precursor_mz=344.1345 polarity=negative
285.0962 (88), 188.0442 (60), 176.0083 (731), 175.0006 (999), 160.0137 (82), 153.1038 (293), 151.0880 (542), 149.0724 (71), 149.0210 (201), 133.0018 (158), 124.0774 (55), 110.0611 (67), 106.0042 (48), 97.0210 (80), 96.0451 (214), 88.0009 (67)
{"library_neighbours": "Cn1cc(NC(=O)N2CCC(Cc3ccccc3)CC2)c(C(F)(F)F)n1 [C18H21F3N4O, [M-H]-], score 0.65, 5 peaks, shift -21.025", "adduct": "[M-H]-", "formula": "C14H18F3N5O2", "fragments": "176.0083 C5HF3N3O-; 153.1038 C8H13N2O-; 151.0880 C8H11N2O-; 133.0018 C4F3N2-; 96.0451 C5H6NO-", "smiles": "CN1CC2C(CCCN2C(=O)Nc2cnn(C)c2C(F)(F)F)C1=O", "instrument": "Bruker timsTOF Pro 2", "collision_energy": "60 eV", "ccs": "176.3"}
